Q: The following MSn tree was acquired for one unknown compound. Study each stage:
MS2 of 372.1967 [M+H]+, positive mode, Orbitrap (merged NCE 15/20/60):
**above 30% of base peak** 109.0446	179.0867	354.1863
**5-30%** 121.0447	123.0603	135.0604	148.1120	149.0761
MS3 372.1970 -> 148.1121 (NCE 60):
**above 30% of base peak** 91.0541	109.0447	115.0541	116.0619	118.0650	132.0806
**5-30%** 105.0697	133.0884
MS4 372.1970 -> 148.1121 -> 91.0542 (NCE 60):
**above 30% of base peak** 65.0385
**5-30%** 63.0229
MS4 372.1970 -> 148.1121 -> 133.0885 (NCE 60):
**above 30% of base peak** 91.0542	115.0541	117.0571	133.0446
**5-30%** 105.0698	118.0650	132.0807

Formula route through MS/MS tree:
C22H27FNO3+ -(C12H13FO3)-> C10H14N+ -(C3H7N)-> C7H7+
C22H27FNO3+ -(C12H13FO3)-> C10H14N+ -(CH3)-> C9H11N+
So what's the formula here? C22H26FNO3. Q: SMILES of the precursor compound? Cc1cc(C)cc(C(O)CNC(=O)C2(c3ccc(F)cc3)CCOCC2)c1.
